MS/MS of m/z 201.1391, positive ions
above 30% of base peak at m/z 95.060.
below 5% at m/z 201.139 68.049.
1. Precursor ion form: [M+H]+
2. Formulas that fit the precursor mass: C13H16N2 (+2.4 ppm), C10H17FN2O (-3.3 ppm)
3. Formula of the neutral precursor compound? C13H16N2
4. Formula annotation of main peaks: 95.060 C5H7N2+
5. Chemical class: Benzenoids > Benzene and substituted derivatives > Xylenes
6. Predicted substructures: benzene ring, imidazole
7. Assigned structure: Cc1cccc(C(C)c2cnc[nH]2)c1C
8. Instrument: Orbitrap ID-X
9. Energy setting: 30% (normalized)
